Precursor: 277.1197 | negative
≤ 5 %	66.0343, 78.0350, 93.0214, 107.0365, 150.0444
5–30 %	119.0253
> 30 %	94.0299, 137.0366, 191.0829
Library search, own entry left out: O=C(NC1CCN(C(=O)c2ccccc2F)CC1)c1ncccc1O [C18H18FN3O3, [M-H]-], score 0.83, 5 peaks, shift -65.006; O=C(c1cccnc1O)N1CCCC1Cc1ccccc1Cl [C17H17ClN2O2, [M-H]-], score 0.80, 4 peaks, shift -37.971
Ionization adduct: [M-H]-
Formula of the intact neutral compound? C14H18N2O4
What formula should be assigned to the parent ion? C14H17N2O4-
Resolved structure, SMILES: C(C)(C)Oc1cccnc1C(=O)N1CCC(C(=O)O)C1
Instrument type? Bruker timsTOF Pro 2
Collision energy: 40 eV
CCS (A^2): 163.2
